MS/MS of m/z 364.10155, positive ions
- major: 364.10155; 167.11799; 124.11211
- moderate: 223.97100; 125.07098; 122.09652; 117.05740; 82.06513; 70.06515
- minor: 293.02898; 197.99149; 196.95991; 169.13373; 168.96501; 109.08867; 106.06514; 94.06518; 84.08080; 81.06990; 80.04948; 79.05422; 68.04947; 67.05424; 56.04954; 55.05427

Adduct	[M+H]+
Formula	C17H22BrN3O
Diagnostic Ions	70.06515 = pyrrolinium (proline/pyrrolidine immonium)
Name	5-bromo-N-(1-cyclopropyl-4-methylpyrrolidin-3-yl)-2,3-dihydro-1H-isoindole-2-carboxamide
Smiles	CC1CN(C2CC2)CC1NC(=O)N1Cc2ccc(Br)cc2C1
Instrument	Orbitrap ID-X
Collision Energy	merged NCE 20/30/60
